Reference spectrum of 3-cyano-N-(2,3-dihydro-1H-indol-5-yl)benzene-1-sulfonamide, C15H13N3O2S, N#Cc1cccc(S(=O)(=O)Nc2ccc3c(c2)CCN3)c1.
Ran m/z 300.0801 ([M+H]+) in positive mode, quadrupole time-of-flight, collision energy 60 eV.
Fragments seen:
30-100%: 106.066 [C7H8N+], 107.074 [C7H9N+]
5-30%: 79.055 [C6H7+], 116.050 [C8H6N+], 133.077 [C8H9N2+], 134.084 [C8H10N2+]
0-5%: 77.039 [C6H5+], 79.042, 80.050, 80.063, 81.058, 89.039 [C7H5+], 103.042 [C7H5N+], 105.045 [C6H5N2+], 117.058 [C8H7N+], 132.069 [C8H8N2+]
Collision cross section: 162.2
